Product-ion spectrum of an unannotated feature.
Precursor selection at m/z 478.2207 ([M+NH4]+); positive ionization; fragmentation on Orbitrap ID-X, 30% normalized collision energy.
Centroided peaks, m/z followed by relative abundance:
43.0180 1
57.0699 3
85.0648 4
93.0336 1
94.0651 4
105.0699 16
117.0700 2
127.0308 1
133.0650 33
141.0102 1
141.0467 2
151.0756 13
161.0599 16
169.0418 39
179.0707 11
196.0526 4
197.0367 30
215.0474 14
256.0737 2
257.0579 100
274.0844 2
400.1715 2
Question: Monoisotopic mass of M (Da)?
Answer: 460.1864
Question: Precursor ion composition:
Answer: C22H37ClNO8+
Question: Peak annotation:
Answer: 257.0579 C12H14ClO4+, 169.0418 C9H10ClO+, 133.0650 C9H9O+
Question: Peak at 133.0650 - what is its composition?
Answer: C9H9O+
Question: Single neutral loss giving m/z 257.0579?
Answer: C10H23NO4
Question: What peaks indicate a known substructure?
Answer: 57.0699 = butyl cation
Question: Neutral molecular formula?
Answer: C22H33ClO8
Question: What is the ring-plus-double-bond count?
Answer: 6
Question: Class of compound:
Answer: Prenol lipids / Monoterpenoids
Question: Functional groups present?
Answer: ester, alcohol
Question: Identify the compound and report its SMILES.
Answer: CC(=O)OC1CC2C(COC(=O)CC(C)C)=COC(OC(=O)CC(C)C)C2C1(O)CCl
Question: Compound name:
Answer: Chlorovaltrate K
